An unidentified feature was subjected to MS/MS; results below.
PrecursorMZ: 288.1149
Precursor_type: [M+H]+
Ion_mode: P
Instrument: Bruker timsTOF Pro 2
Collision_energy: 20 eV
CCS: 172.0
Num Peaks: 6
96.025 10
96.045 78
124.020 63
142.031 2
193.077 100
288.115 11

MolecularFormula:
C15H14FN3O2
2D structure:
O=C(c1ccc(F)cn1)N1CCC(Oc2ccncc2)C1
